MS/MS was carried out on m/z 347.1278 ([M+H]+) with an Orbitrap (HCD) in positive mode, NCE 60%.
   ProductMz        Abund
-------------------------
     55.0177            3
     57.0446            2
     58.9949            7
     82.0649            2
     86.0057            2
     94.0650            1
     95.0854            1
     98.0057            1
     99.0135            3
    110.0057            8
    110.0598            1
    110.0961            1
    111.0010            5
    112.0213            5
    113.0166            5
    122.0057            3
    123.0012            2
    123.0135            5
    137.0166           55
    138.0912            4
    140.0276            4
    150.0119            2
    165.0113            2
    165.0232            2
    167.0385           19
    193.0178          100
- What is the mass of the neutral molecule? 346.1212
- So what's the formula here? C15H18N6O2S
- Note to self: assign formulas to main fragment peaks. 193.0178 C7H5N4OS+; 167.0385 C6H7N4S+; 138.0912 C8H12NO+
- What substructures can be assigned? lactam; urea; pyrazole; thiazole
- 2D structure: O=C1CCC(NC(=O)Nc2cn[nH]c2-c2nccs2)C2(CCC2)N1
